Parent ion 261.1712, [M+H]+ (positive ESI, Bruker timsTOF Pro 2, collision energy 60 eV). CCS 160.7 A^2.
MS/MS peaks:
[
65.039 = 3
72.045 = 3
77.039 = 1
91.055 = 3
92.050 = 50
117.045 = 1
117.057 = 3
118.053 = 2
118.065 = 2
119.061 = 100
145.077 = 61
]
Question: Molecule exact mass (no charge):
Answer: 260.1637
Question: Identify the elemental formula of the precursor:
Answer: C14H21N4O+
Question: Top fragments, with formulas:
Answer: 145.077 C9H9N2+, 119.061 C7H7N2+
Question: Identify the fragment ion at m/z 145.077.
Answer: C9H9N2+
Question: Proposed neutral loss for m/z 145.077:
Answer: C5H12N2O
Question: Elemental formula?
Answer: C14H20N4O
Question: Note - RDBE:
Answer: 7
Question: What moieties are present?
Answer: urea, pyridine, imidazole
Question: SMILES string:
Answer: CCN(CC)C(=O)NCc1cn2cccc(C)c2n1
